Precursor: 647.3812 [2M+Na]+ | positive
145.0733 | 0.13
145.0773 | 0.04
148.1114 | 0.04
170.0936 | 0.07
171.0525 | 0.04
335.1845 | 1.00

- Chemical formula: C18H24N4O
- Give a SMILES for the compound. CCCNc1ccc(CNC(=O)NC(C)c2ccccn2)cc1
- Which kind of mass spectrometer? Bruker timsTOF Pro 2
- Collision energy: 40 eV
- CCS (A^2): 263.8
